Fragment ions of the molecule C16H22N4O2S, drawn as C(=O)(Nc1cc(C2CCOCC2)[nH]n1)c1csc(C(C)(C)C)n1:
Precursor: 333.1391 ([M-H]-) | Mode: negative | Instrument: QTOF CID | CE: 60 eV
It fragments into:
big peaks (over 30%): [147.0440, 162.0669, 174.0668]
mid-size peaks (5 to 30%): [136.0877, 192.0775]
small peaks (up to 5%): [140.0542, 160.0515, 166.0992]
